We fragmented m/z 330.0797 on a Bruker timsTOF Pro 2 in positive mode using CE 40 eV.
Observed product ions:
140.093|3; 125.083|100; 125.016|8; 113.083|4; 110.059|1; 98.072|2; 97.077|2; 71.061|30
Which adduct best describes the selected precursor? [M+H]+. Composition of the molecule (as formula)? C12H16ClN5O2S. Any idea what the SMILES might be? Cc1ccc(S(=O)(=O)NCc2nnc(N(C)C)[nH]2)cc1Cl. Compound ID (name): 3-chloro-N-{[5-(dimethylamino)-4H-1,2,4-triazol-3-yl]methyl}-4-methylbenzene-1-sulfonamide.
